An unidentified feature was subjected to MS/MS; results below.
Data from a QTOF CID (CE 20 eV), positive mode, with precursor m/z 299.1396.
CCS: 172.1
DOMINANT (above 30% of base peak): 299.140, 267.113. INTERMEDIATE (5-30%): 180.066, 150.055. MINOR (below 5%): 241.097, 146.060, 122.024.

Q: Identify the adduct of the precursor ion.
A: [M+H]+
Q: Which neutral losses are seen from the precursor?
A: CH4O (methanol) to 267.113
Q: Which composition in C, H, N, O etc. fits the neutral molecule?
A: C17H18N2O3
Q: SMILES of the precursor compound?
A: COCCn1cc(C(=O)N2CCc3ccccc32)ccc1=O
